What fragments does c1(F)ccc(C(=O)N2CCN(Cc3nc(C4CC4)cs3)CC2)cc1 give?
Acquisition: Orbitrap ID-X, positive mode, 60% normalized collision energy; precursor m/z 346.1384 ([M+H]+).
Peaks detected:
HIGH [above 30% of base peak]: m/z 123.024 [C7H4FO+]
MID [5-30%]: m/z 97.011, 98.019, 138.038 [C7H8NS+], 166.067 [C9H9FNO+], 221.110
LOW [below 5%]: m/z 111.026, 192.083
